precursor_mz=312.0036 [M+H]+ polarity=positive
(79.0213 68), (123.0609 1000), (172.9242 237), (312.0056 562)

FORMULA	C13H11BrFNO2
FRAGMENTS	172.9242 C5H2BrO2+, 123.0609 C8H8F+
NAME	5-bromo-N-[2-(4-fluorophenyl)ethyl]-2-furamide
SMILES	O=C(NCCc1ccc(F)cc1)c1ccc(Br)o1
INSTRUMENT	Orbitrap ID-X
COLLISION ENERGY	NCE 20%
